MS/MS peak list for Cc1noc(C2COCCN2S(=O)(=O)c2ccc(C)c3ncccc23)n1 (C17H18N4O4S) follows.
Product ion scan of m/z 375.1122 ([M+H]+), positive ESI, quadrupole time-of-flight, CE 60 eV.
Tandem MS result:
115.055, 12 / 116.053, 6 / 117.057, 5 / 141.058, 10 / 142.066, 56 / 143.074, 100
CCS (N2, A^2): 182.2
